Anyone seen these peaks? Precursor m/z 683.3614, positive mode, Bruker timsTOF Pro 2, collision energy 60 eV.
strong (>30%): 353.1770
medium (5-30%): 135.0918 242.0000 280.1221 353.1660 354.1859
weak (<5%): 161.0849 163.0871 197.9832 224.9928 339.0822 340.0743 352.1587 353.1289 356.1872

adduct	[2M+Na]+
neutral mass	330.1856
formula	C18H23FN4O
rdbe	9
smiles	n1(C)cc(CN(C)C(=O)NC(c2ccc(F)cc2)C2CCC2)cn1
